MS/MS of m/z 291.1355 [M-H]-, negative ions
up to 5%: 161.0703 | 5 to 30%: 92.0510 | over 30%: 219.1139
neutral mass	292.1423
candidate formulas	C15H26ClFS (0.0 ppm), C15H20N2O4 (+1.6 ppm), C10H20F4N2O3 (+6.1 ppm), C12H24N2O4S (-9.9 ppm), C13H19F3N2O2 (+10.0 ppm); 24 CHNOPSFCl formulas within 10 ppm
formula	C15H20N2O4
smiles	Cc1cccc(C(=O)N(CCC(=O)O)C2CCOCC2)n1
instrument	Bruker timsTOF Pro 2
collision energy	40 eV
ccs	176.4
